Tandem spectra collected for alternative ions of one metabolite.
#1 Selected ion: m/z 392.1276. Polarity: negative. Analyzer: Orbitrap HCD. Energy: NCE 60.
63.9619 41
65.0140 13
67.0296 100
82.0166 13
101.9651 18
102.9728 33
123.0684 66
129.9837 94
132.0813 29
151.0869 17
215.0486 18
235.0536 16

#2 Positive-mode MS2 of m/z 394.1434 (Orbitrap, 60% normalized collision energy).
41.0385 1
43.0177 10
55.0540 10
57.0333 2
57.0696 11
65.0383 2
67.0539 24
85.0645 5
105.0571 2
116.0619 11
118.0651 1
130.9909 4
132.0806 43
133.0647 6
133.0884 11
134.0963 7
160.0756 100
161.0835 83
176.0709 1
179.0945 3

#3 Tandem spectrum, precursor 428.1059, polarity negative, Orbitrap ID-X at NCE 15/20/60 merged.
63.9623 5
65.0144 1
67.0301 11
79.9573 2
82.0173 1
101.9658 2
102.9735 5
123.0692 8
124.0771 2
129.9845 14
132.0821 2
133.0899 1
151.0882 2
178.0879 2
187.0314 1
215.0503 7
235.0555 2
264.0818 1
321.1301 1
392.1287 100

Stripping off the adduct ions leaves 393.1349 from 392.1276 as [M-H]-, 393.1361 from 394.1434 as [M+H]+, 393.1365 from 428.1059 as [M+Cl]-.
Candidate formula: C18H23N3O5S. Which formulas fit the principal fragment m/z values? from the [M-H]- precursor, 132.0813 C9H10N-, 129.9837 C3H2N2O2S-, 123.0684 C7H9NO-, 67.0296 C3H3N2-, 63.9619 O2S-. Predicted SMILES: N(C)(c1cccc(CCC(=O)O)c1)S(=O)(=O)c1cnn(C2CCOCC2)c1.
